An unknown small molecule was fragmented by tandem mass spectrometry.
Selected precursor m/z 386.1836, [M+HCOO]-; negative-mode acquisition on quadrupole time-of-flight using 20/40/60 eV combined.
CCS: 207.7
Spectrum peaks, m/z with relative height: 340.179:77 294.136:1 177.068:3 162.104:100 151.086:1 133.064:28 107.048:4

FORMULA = C18H23N5O2
SMILES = CCOc1ncccc1CNC(=O)Nc1ccc(N2CCCC2)nc1
